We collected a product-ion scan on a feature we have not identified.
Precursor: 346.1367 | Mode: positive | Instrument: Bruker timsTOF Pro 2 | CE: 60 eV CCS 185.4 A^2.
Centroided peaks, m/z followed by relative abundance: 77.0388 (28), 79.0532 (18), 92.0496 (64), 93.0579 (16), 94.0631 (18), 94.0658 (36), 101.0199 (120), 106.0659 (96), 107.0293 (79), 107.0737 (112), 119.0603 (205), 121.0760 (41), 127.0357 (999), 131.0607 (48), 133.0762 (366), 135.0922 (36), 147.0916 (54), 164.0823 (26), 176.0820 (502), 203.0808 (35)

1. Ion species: [M+H]+
2. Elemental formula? C18H17F2N3O2
3. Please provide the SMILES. CN1CCC(=O)Nc2cc(C(=O)NCc3cc(F)ccc3F)ccc21
